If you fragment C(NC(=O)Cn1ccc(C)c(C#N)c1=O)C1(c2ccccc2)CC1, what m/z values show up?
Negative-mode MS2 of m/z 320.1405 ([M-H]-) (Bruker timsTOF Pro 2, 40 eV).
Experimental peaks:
89.0142:7
104.0383:9
105.0218:2
118.0302:4
132.0334:100
145.0412:46
147.0557:7
Collision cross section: 172.9
